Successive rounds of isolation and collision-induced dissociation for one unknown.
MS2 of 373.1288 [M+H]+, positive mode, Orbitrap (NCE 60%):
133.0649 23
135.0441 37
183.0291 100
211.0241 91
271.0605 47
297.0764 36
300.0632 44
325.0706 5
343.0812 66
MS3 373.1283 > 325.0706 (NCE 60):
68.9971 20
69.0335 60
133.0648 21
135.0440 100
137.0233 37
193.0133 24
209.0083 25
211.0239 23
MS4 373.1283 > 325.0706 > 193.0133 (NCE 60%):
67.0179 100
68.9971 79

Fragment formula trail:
C20H21O7+ -(C2H8O)-> C18H13O6+
{"formula": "C20H20O7", "class": "Flavonoids / O-methylated flavonoids", "smiles": "COc1ccc(-c2cc(=O)c3c(OC)c(OC)c(OC)c(OC)c3o2)cc1", "name": "Tangeretin"}
